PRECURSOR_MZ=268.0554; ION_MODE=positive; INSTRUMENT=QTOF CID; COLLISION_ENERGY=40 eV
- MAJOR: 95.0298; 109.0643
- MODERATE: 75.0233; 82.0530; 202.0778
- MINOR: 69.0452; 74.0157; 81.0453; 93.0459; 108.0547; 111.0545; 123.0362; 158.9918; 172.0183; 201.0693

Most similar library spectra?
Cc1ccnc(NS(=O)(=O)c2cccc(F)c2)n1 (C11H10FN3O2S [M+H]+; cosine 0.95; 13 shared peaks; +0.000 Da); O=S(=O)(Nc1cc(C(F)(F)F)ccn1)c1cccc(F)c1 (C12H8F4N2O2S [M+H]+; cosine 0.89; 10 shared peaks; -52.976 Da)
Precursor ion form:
[M+H]+
Formula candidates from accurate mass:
C11H10FN3O2S (+1.3 ppm), C6H13F4N3S2 (-2.2 ppm), C7H10FN3O7 (-8.1 ppm); 33 CHNOPSFCl formulas within 10 ppm
Formula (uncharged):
C11H10FN3O2S
Precursor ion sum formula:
C11H11FN3O2S+
Ring/double-bond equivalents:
8
Write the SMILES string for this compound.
c1cc(F)ccc1S(=O)(=O)Nc1nccc(C)n1
